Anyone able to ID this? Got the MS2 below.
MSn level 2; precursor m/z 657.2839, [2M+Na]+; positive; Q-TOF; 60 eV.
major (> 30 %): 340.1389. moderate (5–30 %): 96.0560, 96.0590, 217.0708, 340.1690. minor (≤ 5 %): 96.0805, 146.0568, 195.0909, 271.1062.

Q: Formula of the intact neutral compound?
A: C15H19N5O3
Q: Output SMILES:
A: COC1CC(c2ncn[nH]2)N(C(=O)c2noc3c2CCCC3)C1
